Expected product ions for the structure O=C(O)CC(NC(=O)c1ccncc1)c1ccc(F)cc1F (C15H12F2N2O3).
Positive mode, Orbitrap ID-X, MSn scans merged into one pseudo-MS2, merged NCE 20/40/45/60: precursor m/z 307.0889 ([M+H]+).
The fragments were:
# + below 5%
78.0338 [C5H4N+],96.0443,105.0446 [C6H5N2+],108.0442 [C6H6NO+],115.0353 [C6H5F2+],143.0302,219.0730 [C12H9F2N2+],227.0617 [C13H8FN2O+]
# ++ 5-30%
53.0386,95.0603 [C5H7N2+],107.0363 [C6H5NO+],111.0313,149.0344
# +++ above 30% of base peak
79.0415 [C5H5N+],80.0493 [C5H6N+],123.0551 [C6H7N2O+],247.0678 [C13H9F2N2O+],307.0886 [C15H13F2N2O3+]
